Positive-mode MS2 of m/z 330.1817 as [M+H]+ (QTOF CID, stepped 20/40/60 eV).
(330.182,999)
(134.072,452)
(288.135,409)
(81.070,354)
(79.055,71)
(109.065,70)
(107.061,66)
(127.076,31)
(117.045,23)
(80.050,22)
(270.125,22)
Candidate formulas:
C9H25FN7O3P (+1.1 ppm), C18H23N3O3 (+1.5 ppm), C12H25F2N3O5 (-5.5 ppm); 35 CHNOPSFCl formulas within 10 ppm
What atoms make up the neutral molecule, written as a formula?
C18H23N3O3
Product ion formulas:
288.135 C15H18N3O3+; 134.072 C7H8N3+; 127.076 C7H11O2+; 109.065 C7H9O+; 81.070 C6H9+; 79.055 C6H7+
What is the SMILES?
CC(C)n1cc2cc(NC(=O)C3CCC(C(=O)O)CC3)ccc2n1
